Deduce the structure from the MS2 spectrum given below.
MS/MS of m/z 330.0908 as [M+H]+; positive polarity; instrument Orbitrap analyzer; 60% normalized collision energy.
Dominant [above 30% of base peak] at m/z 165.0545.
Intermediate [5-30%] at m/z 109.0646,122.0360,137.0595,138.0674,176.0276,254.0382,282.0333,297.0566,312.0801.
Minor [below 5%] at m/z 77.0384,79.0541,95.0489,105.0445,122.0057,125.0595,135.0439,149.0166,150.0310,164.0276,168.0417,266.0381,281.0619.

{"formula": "C16H15N3O3S", "smiles": "COc1ccc(C(=O)Nc2c(C)ccc3nsnc23)c(OC)c1"}
